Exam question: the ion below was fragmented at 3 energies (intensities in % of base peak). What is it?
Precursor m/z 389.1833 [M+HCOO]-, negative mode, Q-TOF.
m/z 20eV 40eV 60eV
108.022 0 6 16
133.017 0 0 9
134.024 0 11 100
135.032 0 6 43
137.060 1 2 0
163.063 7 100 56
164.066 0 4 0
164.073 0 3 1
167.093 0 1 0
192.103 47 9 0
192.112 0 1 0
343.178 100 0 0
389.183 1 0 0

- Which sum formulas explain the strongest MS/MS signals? 343.178 C18H23N4O3-, 192.103 C11H14NO2-, 163.063 C7H7N4O-
- Empirical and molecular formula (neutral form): C18H24N4O3
- Which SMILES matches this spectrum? c1c(C)nn(C)c1CNC(=O)NC1CCOc2ccc(OCC)cc21
